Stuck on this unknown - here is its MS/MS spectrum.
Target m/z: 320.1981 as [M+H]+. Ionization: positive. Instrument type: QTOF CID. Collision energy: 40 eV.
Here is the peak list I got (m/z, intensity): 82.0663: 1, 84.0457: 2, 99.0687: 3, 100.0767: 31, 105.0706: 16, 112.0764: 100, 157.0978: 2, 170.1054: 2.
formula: C17H25N3O3
groups: amide; tertiary amine; benzene ring; morpholine
smiles: Cc1ccccc1CN(C)C(=O)CN1CCOC(C)C1C(N)=O
name: (2R,3S)-2-methyl-4-({methyl[(2-methylphenyl)methyl]carbamoyl}methyl)morpholine-3-carboxamide
